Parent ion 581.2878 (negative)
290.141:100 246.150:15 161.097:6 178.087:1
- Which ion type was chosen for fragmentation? [2M-H]-
- MolecularFormula: C16H21NO4
- Assign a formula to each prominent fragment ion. 290.141 C16H20NO4-, 246.150 C15H20NO2-, 161.097 C11H13O-
- Moieties: carboxylic acid, amide, benzene ring
- Write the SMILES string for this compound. CCC(NC(=O)c1cccc(OC2CCCC2)c1)C(=O)O
- Which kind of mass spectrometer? Bruker timsTOF Pro 2
- Energy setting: stepped 20/40/60 eV
- Collision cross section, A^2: 238.3
